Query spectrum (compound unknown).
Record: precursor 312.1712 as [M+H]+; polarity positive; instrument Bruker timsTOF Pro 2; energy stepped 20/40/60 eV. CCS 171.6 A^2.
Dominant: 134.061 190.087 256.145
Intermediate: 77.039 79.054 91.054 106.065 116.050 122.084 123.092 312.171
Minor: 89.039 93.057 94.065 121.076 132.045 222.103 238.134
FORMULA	C18H21N3O2
GROUPS	amide; benzene ring; pyridine
NAME	2-(N-methylpropanamido)-N-[(3-methylpyridin-4-yl)methyl]benzamide
SMILES	CCC(=O)N(C)c1ccccc1C(=O)NCc1ccncc1C
